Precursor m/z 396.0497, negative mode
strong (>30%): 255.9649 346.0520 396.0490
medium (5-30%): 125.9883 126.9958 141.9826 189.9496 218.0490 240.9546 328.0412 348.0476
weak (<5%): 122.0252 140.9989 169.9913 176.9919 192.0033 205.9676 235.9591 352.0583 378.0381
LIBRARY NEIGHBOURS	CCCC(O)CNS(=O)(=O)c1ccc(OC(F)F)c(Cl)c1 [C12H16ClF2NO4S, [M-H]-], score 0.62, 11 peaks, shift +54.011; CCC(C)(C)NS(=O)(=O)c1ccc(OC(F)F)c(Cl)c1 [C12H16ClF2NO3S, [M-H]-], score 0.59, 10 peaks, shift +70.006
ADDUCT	[M-H]-
FORMULA	C15H18ClF2NO5S
FRAGMENTS	352.0583 C14H17ClF2NO3S-; 346.0520 C14H17ClNO5S-; 328.0412 C14H15ClNO4S-; 255.9649 C7H5ClF2NO3S-; 240.9546 C7H4ClF2O3S-; 218.0490 C8H12NO4S-; 189.9496 C6H3ClO3S-; 126.9958 C6H4ClO-
RDBE	6
SMILES	O=C(O)CCC1CCN(S(=O)(=O)c2ccc(OC(F)F)c(Cl)c2)CC1
INSTRUMENT	Bruker timsTOF Pro 2
COLLISION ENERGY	20/40/60 eV combined
CCS	185.6
